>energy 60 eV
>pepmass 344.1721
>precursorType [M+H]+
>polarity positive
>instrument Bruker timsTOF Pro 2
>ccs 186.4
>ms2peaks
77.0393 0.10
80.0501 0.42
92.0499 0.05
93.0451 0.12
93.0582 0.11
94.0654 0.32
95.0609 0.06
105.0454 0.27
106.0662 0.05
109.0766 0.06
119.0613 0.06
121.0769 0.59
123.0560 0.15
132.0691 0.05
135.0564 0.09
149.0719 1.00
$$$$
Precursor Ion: C17H22N5O3+
Formula: C17H21N5O3
Groups: amide, phenol, pyrazole, pyrimidine
Smiles: CC1Cc2c(nn(C)c2C(=O)N2CC(c3nccc(O)n3)C2)C(C)O1
